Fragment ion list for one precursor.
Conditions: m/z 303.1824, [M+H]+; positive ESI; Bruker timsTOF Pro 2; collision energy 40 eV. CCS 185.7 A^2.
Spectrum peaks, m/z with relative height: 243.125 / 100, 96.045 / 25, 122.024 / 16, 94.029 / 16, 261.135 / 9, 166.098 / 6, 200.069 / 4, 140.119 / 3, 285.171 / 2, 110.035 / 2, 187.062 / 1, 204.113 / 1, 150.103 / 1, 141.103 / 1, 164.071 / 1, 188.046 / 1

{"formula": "C16H22N4O2", "groups": "amide; pyridine; pyrazole", "smiles": "CCCCc1cc(NC(=O)c2cncc(OC(C)C)c2)[nH]n1"}
